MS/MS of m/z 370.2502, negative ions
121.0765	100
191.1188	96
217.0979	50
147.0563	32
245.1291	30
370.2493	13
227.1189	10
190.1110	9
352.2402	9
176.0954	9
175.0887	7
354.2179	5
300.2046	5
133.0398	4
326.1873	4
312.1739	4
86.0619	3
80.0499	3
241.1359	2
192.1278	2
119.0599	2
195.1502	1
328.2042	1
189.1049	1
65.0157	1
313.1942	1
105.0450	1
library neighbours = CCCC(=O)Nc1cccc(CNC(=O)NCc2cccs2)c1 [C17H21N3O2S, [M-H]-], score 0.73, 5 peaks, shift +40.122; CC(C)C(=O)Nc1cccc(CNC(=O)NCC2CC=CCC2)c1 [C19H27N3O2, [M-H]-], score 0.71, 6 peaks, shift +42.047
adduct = [M-H]-
candidate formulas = C14H35ClFN7O (-0.2 ppm), C22H33N3O2 (+0.5 ppm), C12H31F2N9O2 (+1.6 ppm), C16H35F2N3O4 (-5.6 ppm), C14H34FN5O5 (+8.3 ppm); 22 CHNOPSFCl formulas within 10 ppm
formula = C22H33N3O2
fragments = 245.1291 C14H17N2O2-; 217.0979 C12H13N2O2-; 191.1188 C11H15N2O-; 147.0563 C8H7N2O-; 121.0765 C7H9N2-
rdbe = 8
name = N-[2-methyl-5-(2-methylpropanamido)phenyl]-8-(propan-2-yl)-8-azabicyclo[3.2.1]octane-3-carboxamide
smiles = CC(C)C(=O)Nc1ccc(C)c(NC(=O)C2CC3CCC(C2)N3C(C)C)c1
instrument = Bruker timsTOF Pro 2
collision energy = 60 eV
ccs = 204.9
